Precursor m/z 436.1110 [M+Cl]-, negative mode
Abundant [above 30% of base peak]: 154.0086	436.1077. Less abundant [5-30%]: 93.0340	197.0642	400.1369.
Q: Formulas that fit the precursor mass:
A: C13H29ClN5O3PS (-0.3 ppm), C20H23N3O4S (+1.7 ppm), C12H27N5O6S2 (+3.3 ppm); 67 CHNOPSFCl formulas within 5 ppm
Q: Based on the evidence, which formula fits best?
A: C20H23N3O4S
Q: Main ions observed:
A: 197.0642 C10H13O2S-
Q: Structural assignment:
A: C(=O)(Cc1ccc(S(=O)(=O)C(C)C)cc1)NCc1ccc(-c2ccnn2C)o1
Q: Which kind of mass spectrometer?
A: Orbitrap ID-X
Q: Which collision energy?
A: merged NCE 15/20/60
